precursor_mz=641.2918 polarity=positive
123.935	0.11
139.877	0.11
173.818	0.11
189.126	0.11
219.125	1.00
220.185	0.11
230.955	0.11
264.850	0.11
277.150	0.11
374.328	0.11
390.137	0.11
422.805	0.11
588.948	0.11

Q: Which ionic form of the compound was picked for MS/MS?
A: [2M+Na]+
Q: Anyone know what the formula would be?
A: C15H23N3O2S
Q: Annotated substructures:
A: amide, thioether, pyrazole
Q: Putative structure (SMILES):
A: CCSC1(CNC(=O)C2OCCC2Cn2cccn2)CC1
Q: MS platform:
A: Bruker timsTOF Pro 2
Q: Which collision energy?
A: 20 eV
Q: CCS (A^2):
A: 238.2
